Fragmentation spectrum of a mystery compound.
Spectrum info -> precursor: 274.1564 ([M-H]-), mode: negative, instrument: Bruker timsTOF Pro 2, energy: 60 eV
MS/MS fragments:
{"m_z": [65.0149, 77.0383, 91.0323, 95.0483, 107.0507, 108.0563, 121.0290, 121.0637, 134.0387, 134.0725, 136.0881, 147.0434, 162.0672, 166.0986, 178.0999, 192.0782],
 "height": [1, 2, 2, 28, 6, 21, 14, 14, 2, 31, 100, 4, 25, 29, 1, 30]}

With [M-H]- as the ion type, we get M = 274.1564 + 1.0073 = 275.1637.
10 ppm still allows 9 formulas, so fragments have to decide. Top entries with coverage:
C15H21N3O2 +1.1 ppm, 99%
C8H21N9S -1.4 ppm, 91%
C13H26NO3P -4.9 ppm, 90%
C8H18FN9O +6.7 ppm, 91%
Selected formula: C15H21N3O2 (error +1.1 ppm, RDBE 7).
Sub-formulas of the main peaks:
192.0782 C9H10N3O2-, loss of C6H10
166.0986 C8H12N3O-, loss of C7H8O
162.0672 C8H8N3O-, loss of C7H12O
136.0881 C7H10N3-, loss of C8H10O2
134.0725 C7H8N3-, loss of C8H12O2
108.0563 C5H6N3-, loss of C10H14O2
107.0507 C7H7O-, loss of C8H13N3O
95.0483 C6H7O-, loss of C9H13N3O
Putative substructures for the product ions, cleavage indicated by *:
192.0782 *C(=O)Nc1cc(C2CCCOC2)[nH]n1
166.0986 *Nc1cc(C2CCCOC2)[nH]n1
107.0507 *C(=O)C1C2CCCC21
Answer: C15H21N3O2, O=C(Nc1cc(C2CCCOC2)[nH]n1)C1C2CCCC21
